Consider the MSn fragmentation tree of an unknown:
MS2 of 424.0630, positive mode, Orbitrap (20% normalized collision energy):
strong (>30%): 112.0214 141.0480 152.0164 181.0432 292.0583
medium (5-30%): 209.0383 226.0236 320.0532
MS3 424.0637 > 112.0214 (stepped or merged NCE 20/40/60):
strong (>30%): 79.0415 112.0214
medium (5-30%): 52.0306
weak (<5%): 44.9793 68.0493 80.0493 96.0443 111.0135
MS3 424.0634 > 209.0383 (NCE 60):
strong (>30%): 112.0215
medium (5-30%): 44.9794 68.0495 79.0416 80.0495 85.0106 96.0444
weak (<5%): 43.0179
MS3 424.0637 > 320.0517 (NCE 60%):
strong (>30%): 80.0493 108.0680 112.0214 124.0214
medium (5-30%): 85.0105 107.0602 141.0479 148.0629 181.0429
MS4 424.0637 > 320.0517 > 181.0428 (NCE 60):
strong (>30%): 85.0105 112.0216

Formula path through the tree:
C17H18N3O6S2+ -(C12H12N2O6S)-> C5H6NS+
C17H18N3O6S2+ -(C3H4O4)-> C14H14N3O2S2+ -(C6H5NOS)-> C8H9N2OS+
By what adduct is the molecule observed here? [M+H]+. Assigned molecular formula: C17H17N3O6S2. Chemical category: Organic acids and derivatives > Carboxylic acids and derivatives > Amino acids, peptides, and analogues. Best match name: cephapirin. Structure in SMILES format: CC(=O)OCC1=C(C(=O)O)N2C(=O)C(NC(=O)CSc3ccncc3)C2SC1.
